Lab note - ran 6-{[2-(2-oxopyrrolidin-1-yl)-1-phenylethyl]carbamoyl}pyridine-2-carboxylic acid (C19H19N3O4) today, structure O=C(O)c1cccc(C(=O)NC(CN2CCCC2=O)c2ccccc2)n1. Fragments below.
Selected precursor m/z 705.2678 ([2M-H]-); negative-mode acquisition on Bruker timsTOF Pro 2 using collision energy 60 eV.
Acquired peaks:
strong (>30%): 223.0875 [C14H11N2O-] 308.1399 [C18H18N3O2-] 84.0461 [C4H6NO-]
medium (5-30%): 120.0451 92.0509 [C6H6N-]
